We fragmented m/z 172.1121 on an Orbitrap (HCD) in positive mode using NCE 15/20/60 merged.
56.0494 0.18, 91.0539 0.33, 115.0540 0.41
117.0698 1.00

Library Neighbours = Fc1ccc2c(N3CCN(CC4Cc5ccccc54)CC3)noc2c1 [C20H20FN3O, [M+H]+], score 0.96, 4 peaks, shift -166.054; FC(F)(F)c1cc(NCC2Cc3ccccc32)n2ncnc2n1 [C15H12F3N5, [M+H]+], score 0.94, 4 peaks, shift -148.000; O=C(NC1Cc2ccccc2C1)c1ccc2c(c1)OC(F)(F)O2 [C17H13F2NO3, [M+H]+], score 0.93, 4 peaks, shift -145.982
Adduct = [M+H]+
Formula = C12H13N
Precursor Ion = C12H14N+
Fragments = 117.0698 C9H9+; 115.0540 C9H7+; 91.0539 C7H7+; 56.0494 C3H6N+
Rdbe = 7
Smiles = C#CCNC1CCc2ccccc21
Name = rasagiline
